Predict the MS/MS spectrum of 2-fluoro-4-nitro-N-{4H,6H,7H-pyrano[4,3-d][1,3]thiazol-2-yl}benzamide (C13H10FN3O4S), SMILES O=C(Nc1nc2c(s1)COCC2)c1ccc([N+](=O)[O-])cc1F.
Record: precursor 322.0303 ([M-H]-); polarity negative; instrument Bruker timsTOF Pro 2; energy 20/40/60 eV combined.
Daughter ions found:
- 120.0087   13 (C6H2NO2-)
- 140.0151   11 (C6H3FNO2-)
- 150.9970   43 (C6H3N2OS-)
- 214.0206   7
- 221.9971   3
- 226.0200   9
- 242.0155   2 (C12H6N2O2S-)
- 272.0142   100
- 292.0193   16 (C12H7FN3O3S-)
- 322.0296   11 (C13H9FN3O4S-)
